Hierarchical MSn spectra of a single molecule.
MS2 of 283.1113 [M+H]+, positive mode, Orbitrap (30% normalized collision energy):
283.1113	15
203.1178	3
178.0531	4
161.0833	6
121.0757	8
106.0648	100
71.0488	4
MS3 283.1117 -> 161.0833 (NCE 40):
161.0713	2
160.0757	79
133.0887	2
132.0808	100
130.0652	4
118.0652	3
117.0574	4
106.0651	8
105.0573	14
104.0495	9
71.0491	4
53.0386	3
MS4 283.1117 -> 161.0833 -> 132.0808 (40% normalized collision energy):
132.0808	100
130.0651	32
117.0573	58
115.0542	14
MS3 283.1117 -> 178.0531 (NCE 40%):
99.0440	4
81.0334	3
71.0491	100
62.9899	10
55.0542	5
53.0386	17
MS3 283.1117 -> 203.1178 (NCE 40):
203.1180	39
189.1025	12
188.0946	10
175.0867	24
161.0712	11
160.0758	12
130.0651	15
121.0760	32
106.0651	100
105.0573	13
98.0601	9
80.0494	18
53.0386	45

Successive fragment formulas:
C13H19N2O3S+ -(C3H8NO2S)-> C10H11NO+ -(CHO)-> C9H10N+
C13H19N2O3S+ -(C7H7N)-> C6H12NO3S+
C13H19N2O3S+ -(CH4O2S)-> C12H15N2O+
1. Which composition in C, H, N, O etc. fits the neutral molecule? C13H18N2O3S
2. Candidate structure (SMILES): CC(NC(=O)C1(S(C)(=O)=O)CCC1)c1cccnc1
